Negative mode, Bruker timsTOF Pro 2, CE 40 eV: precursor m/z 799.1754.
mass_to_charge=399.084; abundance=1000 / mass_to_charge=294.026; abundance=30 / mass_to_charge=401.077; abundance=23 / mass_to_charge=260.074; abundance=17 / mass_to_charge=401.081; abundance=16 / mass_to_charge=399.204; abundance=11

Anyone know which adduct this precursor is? [2M-H]-. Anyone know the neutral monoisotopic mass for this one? 400.0915. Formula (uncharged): C20H20N2O3S2. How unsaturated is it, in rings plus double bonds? 12. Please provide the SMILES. Cc1ccc(S(=O)(=O)NCc2ccccc2)cc1C(=O)NCc1cccs1.
